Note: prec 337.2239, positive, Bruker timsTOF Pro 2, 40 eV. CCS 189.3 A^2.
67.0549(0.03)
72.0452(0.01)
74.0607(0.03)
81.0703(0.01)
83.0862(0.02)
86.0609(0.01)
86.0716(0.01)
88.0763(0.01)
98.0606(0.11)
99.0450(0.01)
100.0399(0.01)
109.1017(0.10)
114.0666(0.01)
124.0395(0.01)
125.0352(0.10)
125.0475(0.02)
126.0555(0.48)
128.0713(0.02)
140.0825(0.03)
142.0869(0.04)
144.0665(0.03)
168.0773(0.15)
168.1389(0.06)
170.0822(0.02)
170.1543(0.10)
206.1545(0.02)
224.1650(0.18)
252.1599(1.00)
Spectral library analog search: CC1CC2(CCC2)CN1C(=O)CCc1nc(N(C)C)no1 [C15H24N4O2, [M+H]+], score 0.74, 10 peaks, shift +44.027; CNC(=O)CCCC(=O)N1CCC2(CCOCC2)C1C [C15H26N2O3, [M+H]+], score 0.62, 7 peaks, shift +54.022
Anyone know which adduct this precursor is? [M+H]+
Possible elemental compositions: C17H28N4O3 (+1.4 ppm), C15H25FN8 (-5.9 ppm), C17H31ClF2N2 (+6.7 ppm), C17H33FO3S (+9.5 ppm); 19 CHNOPSFCl formulas within 10 ppm
Formula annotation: C17H28N4O3
Label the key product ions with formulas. 224.1650 C13H22NO2+; 170.1543 C10H20NO+; 168.1389 C10H18NO+; 168.0773 C7H10N3O2+; 126.0555 C6H8NO2+; 125.0352 C5H5N2O2+; 109.1017 C8H13+; 98.0606 C5H8NO+
Loss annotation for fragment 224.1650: C4H7N3O
Substructures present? amide; morpholine
Assigned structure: CN(C)c1noc(CCC(=O)N2CCOC(C3CCCCC3)C2)n1
